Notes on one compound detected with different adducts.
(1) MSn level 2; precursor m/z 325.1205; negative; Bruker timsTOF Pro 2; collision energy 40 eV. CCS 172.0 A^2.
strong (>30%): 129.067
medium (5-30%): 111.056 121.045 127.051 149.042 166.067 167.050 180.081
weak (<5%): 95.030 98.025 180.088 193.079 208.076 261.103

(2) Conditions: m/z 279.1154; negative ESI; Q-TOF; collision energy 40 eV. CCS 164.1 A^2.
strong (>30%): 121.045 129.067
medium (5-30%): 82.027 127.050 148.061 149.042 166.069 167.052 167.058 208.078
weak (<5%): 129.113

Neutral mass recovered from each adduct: 280.1223 from 325.1205 as [M+HCOO]-, 280.1227 from 279.1154 as [M-H]-.
{"formula": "C14H17FN2O3", "fragments": "from the [M-H]- precursor, 208.078 C11H11FNO2-; 166.069 C9H9FNO-; 129.067 C5H9N2O2-; 127.050 C5H7N2O2-; 121.045 C8H6F-", "smiles": "O=C(CCc1ccc(F)cc1)N1CC(O)CC1C(N)=O"}
